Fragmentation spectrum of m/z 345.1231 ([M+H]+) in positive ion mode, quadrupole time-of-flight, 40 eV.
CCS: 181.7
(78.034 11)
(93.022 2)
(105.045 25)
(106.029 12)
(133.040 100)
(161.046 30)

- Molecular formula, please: C16H17ClN6O
- Assign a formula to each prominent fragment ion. 161.046 C7H5N4O+, 133.040 C7H5N2O+, 105.045 C6H5N2+
- What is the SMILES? CC(C)Nc1c(Cl)cccc1NC(=O)c1cnc2c(c1)nnn2C
